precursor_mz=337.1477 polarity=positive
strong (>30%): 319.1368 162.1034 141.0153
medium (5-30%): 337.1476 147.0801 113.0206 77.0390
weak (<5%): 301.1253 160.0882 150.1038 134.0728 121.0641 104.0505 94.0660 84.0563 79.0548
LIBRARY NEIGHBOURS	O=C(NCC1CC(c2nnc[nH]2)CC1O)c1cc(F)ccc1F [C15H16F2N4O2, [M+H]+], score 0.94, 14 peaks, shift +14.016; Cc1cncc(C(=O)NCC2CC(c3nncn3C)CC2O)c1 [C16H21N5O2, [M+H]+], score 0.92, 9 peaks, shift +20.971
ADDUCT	[M+H]+
NEUTRAL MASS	336.1398
CANDIDATE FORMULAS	C11H21F5N4S (-0.8 ppm), C16H18F2N4O2 (+1.9 ppm), C15H20N4O5 (-8.8 ppm), C15H26Cl2N2O2 (+9.8 ppm), C12H14F2N10 (+9.9 ppm); 56 CHNOPSFCl formulas within 10 ppm
FORMULA	C16H18F2N4O2
FRAGMENTS	319.1368 C16H17F2N4O+, 301.1253 C16H15F2N4+, 141.0153 C7H3F2O+, 113.0206 C6H3F2+, 79.0548 C6H7+, 77.0390 C6H5+
GROUPS	amide; alcohol; benzene ring; aryl fluoride
SMILES	Cc1nnc(C2CC(O)C(CNC(=O)c3ccc(F)c(F)c3)C2)[nH]1
INSTRUMENT	Bruker timsTOF Pro 2
COLLISION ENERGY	stepped 20/40/60 eV
CCS	178.4
